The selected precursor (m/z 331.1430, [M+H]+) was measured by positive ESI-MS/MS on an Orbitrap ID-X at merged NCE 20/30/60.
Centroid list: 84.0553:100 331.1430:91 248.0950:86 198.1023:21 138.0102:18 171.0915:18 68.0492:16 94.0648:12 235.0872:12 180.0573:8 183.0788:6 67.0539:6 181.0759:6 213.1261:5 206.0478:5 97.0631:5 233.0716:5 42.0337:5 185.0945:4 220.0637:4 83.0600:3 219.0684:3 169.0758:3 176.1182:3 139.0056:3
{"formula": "C16H19ClN6", "smiles": "CC(C)c1c(NCc2cnnn2C)cnn1-c1ccccc1Cl"}
